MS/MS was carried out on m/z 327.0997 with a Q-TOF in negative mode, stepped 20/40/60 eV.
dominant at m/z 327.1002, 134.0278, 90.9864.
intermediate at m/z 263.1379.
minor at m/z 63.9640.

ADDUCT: [M-H]-
NEUTRAL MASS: 328.1068
FORMULA: C12H19F3N2O3S
FRAGMENTS: 263.1379 C12H18F3N2O-; 134.0278 C4H8NO2S-; 90.9864 C2H3O2S-; 63.9640 O2S-
GROUPS: amide, sulfonamide, trifluoromethyl
SMILES: CN1CCC(C(=O)NC2(C(F)(F)F)CCCCC2)S1(=O)=O
